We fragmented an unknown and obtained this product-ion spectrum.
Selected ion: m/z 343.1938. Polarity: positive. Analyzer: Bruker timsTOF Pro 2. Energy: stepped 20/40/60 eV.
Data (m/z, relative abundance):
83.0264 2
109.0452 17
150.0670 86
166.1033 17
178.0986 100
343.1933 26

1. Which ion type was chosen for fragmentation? [M+H]+
2. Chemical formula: C19H23FN4O
3. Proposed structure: Cn1nc(C2CCC2)cc1NC(=O)N(Cc1ccccc1F)C1CC1
